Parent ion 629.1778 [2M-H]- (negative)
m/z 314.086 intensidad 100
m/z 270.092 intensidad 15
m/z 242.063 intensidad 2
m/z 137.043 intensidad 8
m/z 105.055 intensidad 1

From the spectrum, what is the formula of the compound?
C17H17NO3S
Which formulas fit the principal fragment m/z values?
314.086 C17H16NO3S-, 137.043 C8H9S-
What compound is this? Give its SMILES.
Cc1ccsc1C1CC1C(=O)NCc1cccc(C(=O)O)c1
Molecule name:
3-({[2-(3-methylthiophen-2-yl)cyclopropyl]formamido}methyl)benzoic acid
Which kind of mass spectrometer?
Bruker timsTOF Pro 2
Energy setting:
40 eV
CCS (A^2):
257.4
